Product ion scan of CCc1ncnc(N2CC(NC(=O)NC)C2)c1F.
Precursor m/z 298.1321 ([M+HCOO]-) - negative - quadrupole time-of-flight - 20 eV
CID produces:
252.1276 : 676 = C11H15FN5O- / 232.1215 : 84 / 195.1045 : 1000 = C9H12FN4- / 140.0628 : 437 = C6H7FN3- / 111.0585 : 56 / 107.0632 : 20
CCS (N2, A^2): 173.5
